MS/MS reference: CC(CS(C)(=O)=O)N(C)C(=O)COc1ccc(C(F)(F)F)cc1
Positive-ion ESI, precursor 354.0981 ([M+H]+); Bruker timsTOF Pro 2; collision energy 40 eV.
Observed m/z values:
65.0056 <6> = CH5OS+
70.0653 <7> = C4H8N+
71.0730 <12> = C4H9N+
72.0447 <8> = C3H6NO+
72.0809 <4> = C4H10N+
84.0807 <14> = C5H10N+
98.0601 <17> = C5H8NO+
113.0840 <82> = C6H11NO+
121.0322 <49> = C4H9O2S+
127.0361 <32>
135.0117 <2>
145.0267 <61> = C7H4F3+
147.0428 <25> = C7H6F3+
150.0588 <7> = C5H12NO2S+
152.0742 <9> = C5H14NO2S+
164.0747 <100> = C6H14NO2S+
166.0705 <6>
173.0329 <14>
175.0373 <84> = C8H6F3O+
274.1051 <18> = C13H15F3NO2+
